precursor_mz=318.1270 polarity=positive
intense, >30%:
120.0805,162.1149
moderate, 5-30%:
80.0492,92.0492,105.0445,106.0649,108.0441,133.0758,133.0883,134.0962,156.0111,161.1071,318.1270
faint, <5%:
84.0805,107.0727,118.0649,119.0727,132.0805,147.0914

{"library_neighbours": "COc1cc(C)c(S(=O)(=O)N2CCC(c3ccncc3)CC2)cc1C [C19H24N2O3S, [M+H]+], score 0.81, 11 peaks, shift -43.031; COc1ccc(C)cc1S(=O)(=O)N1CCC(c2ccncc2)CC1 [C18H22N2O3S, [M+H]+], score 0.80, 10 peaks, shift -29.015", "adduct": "[M+H]+", "neutral_mass": "317.1198", "formula": "C16H19N3O2S", "smiles": "Nc1ccc(S(=O)(=O)N2CCCCC2c2cccnc2)cc1", "instrument": "Orbitrap ID-X", "collision_energy": "NCE 45"}
